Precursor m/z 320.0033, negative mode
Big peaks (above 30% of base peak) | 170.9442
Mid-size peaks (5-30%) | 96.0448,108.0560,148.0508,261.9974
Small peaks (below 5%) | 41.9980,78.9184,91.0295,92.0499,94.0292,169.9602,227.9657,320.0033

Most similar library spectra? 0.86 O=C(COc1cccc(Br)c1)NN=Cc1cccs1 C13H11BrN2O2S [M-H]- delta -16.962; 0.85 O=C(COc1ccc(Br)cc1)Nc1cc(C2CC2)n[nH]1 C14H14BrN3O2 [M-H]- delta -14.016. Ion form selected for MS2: [M-H]-. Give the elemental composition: C13H12BrN3O2. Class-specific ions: 78.9184 = bromide. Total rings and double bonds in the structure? 9. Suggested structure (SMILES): O=C(COc1ccc(Br)cc1)NN=Cc1ccc[nH]1. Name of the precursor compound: 2-(4-bromophenoxy)-N'-(1H-pyrrol-2-ylmethylene)acetohydrazide. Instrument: Orbitrap ID-X. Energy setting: 30% (normalized).
